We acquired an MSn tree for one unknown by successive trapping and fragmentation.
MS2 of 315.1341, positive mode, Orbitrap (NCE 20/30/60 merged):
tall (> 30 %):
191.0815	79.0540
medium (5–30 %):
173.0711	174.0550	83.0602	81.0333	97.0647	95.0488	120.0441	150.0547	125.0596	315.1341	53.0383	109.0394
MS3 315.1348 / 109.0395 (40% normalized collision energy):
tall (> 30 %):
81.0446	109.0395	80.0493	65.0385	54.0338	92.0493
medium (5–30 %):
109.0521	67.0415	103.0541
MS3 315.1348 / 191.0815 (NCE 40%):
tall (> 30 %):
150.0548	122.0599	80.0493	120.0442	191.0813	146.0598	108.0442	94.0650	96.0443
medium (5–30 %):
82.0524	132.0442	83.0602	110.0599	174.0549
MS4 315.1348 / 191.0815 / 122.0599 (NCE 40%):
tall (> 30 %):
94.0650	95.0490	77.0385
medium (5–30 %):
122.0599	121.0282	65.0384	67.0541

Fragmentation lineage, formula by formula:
C17H19N2O4+, minus C12H14O3 gives C5H5N2O+
C17H19N2O4+, minus C7H8O2 gives C10H11N2O2+, minus C3H3NO gives C7H8NO+
Precursor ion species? [M+H]+
Proposed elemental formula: C17H18N2O4
Write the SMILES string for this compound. c1ccc2c(c1)OCC(Cc1noc(C3CC4CCC3O4)n1)O2
